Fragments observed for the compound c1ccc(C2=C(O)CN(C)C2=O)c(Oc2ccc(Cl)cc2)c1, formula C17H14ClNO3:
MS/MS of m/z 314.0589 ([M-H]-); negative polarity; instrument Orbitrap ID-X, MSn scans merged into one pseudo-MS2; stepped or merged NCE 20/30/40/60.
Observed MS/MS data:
LARGE [above 30% of base peak]: 243.0215 [C14H8ClO2-]	126.9955 [C6H4ClO-]	314.0580 [C17H13ClNO3-]
MEDIUM [5-30%]: 256.0532 [C15H11ClNO-]	227.0265 [C14H8ClO-]
SMALL [below 5%]: 241.0299	299.0351 [C16H10ClNO3-]	207.0449 [C14H7O2-]	157.0294 [C10H5O2-]
